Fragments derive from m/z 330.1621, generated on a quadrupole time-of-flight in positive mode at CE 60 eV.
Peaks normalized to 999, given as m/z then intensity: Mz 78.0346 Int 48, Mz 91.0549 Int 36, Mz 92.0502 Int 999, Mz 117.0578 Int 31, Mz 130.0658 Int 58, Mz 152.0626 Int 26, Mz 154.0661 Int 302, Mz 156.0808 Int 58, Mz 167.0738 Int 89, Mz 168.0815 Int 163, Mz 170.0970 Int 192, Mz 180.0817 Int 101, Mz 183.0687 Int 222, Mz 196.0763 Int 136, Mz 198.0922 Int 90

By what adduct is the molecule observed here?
[M+H]+
Formula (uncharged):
C18H20FN3O2
So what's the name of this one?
(2S,4R)-4-fluoro-1-({2-[(pyridin-2-yl)methoxy]phenyl}methyl)pyrrolidine-2-carboxamide
Propose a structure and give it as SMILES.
NC(=O)C1CC(F)CN1Cc1ccccc1OCc1ccccn1
